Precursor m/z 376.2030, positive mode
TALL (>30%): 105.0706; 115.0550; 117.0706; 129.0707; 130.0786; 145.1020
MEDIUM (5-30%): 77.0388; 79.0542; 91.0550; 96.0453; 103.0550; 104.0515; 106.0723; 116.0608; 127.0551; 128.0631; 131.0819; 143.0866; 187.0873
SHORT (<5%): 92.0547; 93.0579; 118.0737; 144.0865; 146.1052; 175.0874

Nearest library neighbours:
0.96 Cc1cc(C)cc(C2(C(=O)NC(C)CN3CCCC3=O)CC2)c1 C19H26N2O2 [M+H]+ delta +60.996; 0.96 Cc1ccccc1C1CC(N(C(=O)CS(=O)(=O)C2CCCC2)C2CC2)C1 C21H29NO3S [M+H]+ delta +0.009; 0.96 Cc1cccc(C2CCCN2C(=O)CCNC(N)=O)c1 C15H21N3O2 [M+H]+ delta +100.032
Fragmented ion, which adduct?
[M+H]+
Formula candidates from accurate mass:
C11H29N5O9 (-2.1 ppm), C15H29F4N3OS (-2.7 ppm), C23H25N3O2 (+2.8 ppm), C15H26F5N3O2 (+3.2 ppm), C14H32F2N3O2PS (+9.7 ppm); 59 CHNOPSFCl formulas within 10 ppm
Write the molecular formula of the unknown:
C23H25N3O2
Hallmark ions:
91.0550 = benzyl/tropylium, 77.0388 = phenyl
Notes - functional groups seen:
amide, benzene ring, pyrazole
Structure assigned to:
2-cyclopropyl-N-[(2-methyl-5-oxo-1-phenyl-2,5-dihydro-1H-pyrazol-3-yl)methyl]-2-(4-methylphenyl)acetamide
2D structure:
Cc1ccc(C(C(=O)NCc2cc(=O)n(-c3ccccc3)n2C)C2CC2)cc1
Instrument:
Bruker timsTOF Pro 2
Energy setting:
60 eV
Collision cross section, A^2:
195.2
